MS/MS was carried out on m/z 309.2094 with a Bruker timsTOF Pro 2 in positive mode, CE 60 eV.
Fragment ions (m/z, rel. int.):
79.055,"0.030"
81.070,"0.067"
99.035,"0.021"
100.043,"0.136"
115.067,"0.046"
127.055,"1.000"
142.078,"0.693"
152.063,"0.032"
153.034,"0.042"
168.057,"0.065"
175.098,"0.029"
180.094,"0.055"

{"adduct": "[M+H]+", "formula": "C16H25FN4O", "name": "3-[(6-ethyl-5-fluoropyrimidin-4-yl)amino]-N-(propan-2-yl)cyclohexane-1-carboxamide", "smiles": "CCc1ncnc(NC2CCCC(C(=O)NC(C)C)C2)c1F"}
